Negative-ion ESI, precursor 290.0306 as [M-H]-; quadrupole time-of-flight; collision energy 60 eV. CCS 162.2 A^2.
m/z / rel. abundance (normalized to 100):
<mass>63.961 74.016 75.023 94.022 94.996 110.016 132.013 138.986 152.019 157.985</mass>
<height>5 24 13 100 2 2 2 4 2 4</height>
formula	C11H11F2NO4S
smiles	O=C(O)c1ccc(S(=O)(=O)N2CCC(F)C2)cc1F
